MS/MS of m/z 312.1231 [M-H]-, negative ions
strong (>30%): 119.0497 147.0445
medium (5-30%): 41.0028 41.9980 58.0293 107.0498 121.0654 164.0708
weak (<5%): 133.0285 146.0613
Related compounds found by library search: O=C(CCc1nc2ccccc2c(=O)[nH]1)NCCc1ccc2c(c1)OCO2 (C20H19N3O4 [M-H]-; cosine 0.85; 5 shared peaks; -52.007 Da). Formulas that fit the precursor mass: C11H16FN7O3 (+1.6 ppm), C9H18F3N7S (+2.3 ppm), C18H19NO4 (-3.3 ppm), C10H21ClFN5O3 (-4.2 ppm), C11H24NO7P (+4.3 ppm); 19 CHNOPSFCl formulas within 5 ppm. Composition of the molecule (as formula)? C18H19NO4. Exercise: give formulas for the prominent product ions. 164.0708 C9H10NO2-, 147.0445 C9H7O2-, 121.0654 C8H9O-, 119.0497 C8H7O-, 107.0498 C7H7O-, 58.0293 C2H4NO-, 41.9980 CNO-, 41.0028 C2HO-. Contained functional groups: amide; alcohol; benzene ring. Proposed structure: O=C(NCCc1ccc2c(c1)OCO2)c1ccccc1CCO. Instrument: Orbitrap ID-X. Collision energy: NCE 60.
